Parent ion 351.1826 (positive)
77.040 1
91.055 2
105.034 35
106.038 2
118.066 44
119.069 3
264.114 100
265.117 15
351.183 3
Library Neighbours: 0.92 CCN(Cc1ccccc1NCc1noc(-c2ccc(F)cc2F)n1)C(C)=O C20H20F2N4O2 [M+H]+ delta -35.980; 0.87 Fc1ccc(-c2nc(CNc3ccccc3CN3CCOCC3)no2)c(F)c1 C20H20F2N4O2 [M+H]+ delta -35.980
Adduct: [M+H]+
Formula: C20H22N4O2
Rdbe: 12
Smiles: c1ccc(-c2nc(CNc3ccccc3CN3CCOCC3)no2)cc1
Instrument: Bruker timsTOF Pro 2
Collision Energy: 20 eV
Ccs: 183.7
